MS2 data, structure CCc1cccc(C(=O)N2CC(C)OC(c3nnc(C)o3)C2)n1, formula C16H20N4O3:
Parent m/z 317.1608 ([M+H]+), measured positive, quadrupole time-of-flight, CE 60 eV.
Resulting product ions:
mzs: [106.0660,79.0555,77.0398]
intensities: [84.0,100.0,70.2]
ion: ["C7H8N+",null,"C6H5+"]
CCS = 169.9
